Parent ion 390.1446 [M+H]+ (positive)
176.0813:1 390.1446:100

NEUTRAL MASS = 389.1376
CANDIDATE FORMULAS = C14H20F5N3O4 (-0.2 ppm), C22H19N3O4 (-0.6 ppm), C23H20FN3S (+2.9 ppm), C11H21F6N3O5 (-3.1 ppm), C13H27NO10S (+4.5 ppm); 61 CHNOPSFCl formulas within 5 ppm
FORMULA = C22H19N3O4
SMILES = CCOc1ccc(-c2[nH]nc3nc(-c4cccc(OC)c4)cc(C(=O)O)c23)cc1
INSTRUMENT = Orbitrap ID-X
COLLISION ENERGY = 20% (normalized)
